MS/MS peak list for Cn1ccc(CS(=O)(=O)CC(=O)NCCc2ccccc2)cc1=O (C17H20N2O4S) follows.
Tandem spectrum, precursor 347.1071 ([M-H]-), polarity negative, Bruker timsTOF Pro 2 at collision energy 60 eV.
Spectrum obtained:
121.054 100
136.078 62
122.061 60
94.066 56
107.037 44
92.050 19
134.060 8
CCS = 192.0
